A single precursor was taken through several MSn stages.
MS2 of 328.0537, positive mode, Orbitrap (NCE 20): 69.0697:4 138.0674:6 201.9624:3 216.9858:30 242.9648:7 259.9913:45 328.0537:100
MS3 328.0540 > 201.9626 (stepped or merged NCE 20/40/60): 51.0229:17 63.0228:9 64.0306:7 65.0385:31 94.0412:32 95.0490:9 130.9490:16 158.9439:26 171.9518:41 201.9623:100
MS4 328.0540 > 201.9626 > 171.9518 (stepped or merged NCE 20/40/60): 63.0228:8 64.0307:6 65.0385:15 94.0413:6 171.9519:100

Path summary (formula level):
C14H19BrNO3+ -(C7H12NO)-> C7H7BrO2+ -(CH2O)-> C6H5BrO+
- Which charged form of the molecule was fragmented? [M+H]+
- Elemental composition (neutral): C14H18BrNO3
- Which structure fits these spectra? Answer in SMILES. O(C)c1cc(C(=O)NC2CCCC2)cc(OC)c1Br
